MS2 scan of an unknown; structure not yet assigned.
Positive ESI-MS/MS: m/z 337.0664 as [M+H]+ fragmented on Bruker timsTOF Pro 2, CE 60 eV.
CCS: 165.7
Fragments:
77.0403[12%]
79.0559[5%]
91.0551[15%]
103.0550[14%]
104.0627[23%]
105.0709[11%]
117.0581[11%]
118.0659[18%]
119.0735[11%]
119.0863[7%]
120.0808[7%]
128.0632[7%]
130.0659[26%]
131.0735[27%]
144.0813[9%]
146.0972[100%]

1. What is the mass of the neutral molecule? 336.0586
2. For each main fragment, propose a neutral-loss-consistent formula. 146.0972 C10H12N+, 131.0735 C9H9N+, 130.0659 C9H8N+
3. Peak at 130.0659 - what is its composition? C9H8N+
4. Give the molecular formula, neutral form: C14H17BrN4O
5. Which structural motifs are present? amide, aniline nitrogen, benzene ring, pyrazole, aryl bromide
6. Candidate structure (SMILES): CC(Nc1ccc(CCn2cc(Br)cn2)cc1)C(N)=O
